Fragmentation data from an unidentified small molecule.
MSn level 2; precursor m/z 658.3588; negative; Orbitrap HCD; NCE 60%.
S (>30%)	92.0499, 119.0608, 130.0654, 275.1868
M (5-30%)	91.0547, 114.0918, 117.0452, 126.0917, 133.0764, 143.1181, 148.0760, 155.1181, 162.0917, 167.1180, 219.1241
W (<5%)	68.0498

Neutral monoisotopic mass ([M+HCOO]-): 658.3588 - 44.9982 = 613.3606 Da
Candidates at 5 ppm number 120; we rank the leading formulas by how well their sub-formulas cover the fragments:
C30H52ClN5O6 0.0 ppm, 100%
C29H52N5O7P +0.3 ppm, 100%
C36H47N5O4 -3.6 ppm, 100%
Coverage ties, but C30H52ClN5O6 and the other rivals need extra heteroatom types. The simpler C36H47N5O4 is right (-3.6 ppm; RDBE 16).
Product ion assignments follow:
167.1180 C9H15N2O-, loss of C28H33N3O5
162.0917 C10H12NO-, loss of C27H36N4O5
155.1181 C8H15N2O-, loss of C29H33N3O5
148.0760 C9H10NO-, loss of C28H38N4O5
143.1181 C7H15N2O-, loss of C30H33N3O5
130.0654 C9H8N-, loss of C28H40N4O6
126.0917 C7H12NO-, loss of C30H36N4O5
119.0608 C7H7N2-, loss of C30H41N3O6
92.0499 C6H6N-, loss of C31H42N4O6
Fragmentation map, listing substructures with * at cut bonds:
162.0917 *CC(Cc1ccccc1)C(=O)N*
148.0760 *NC1c2ccccc2CC1O
130.0654 *NC1c2ccccc2CC1*
126.0917 *CC(*)C(=O)NC(C)(C)C
Taken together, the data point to indinavir (C36H47N5O4; CC(C)(C)NC(=O)C1CN(Cc2cccnc2)CCN1CC(O)CC(Cc1ccccc1)C(=O)NC1c2ccccc2CC1O).
To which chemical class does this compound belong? Carboxylic acids and derivatives / Amino acids, peptides, and analogues
